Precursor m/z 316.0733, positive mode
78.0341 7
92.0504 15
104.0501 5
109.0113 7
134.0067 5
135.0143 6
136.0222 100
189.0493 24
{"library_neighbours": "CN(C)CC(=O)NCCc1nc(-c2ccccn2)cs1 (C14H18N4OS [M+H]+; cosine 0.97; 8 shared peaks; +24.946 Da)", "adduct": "[M+H]+", "formula": "C13H12F3N3OS", "groups": "amide, pyridine, thiazole, trifluoromethyl", "smiles": "O=C(CC(F)(F)F)NCCc1nc(-c2ccccn2)cs1", "name": "3,3,3-trifluoro-N-{2-[4-(pyridin-2-yl)-1,3-thiazol-2-yl]ethyl}propanamide", "instrument": "Bruker timsTOF Pro 2", "collision_energy": "60 eV", "ccs": "156.9"}
